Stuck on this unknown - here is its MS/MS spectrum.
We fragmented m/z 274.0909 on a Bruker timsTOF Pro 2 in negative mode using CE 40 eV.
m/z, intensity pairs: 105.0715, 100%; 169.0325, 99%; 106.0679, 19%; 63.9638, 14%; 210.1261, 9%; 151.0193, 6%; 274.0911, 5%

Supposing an [M-H]- ion, M works out to 274.0909 + 1.0073 = 275.0982 Da.
At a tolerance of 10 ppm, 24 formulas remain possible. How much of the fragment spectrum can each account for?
C6H19FN5O2PS +0.2 ppm, 96%
C15H17NO2S +0.6 ppm, 96%
C12H18FNO3S -3.5 ppm, 94%
Coverage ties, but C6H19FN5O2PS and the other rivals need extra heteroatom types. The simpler C15H17NO2S is right (+0.6 ppm; RDBE 8).
Product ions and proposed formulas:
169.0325 C8H9O2S-, loss of C7H7N
106.0679 C7H8N-, loss of C8H8O2S
105.0715 C8H9-, loss of C7H7NO2S
63.9638 O2S-, loss of C15H16N
Substructures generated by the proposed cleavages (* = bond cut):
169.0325 *S(=O)(=O)c1ccc(C)cc1C
106.0679 *Nc1ccccc1C
105.0715 *c1ccc(C)cc1C
Assigned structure Cc1ccc(S(=O)(=O)Nc2ccccc2C)c(C)c1; molecular formula C15H17NO2S.
